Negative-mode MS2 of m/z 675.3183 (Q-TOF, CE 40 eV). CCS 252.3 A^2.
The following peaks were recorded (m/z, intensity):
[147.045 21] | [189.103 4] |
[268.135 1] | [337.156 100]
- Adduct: [2M-H]-
- State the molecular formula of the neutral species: C20H22N2O3
- Proposed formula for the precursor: C40H43N4O6-
- Fragment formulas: 337.156 C20H21N2O3-, 189.103 C11H13N2O-, 147.045 C9H7O2-
- Any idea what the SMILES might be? Cc1cccc(C2C(=O)NCCN2C(=O)Cc2ccc(C)c(O)c2)c1
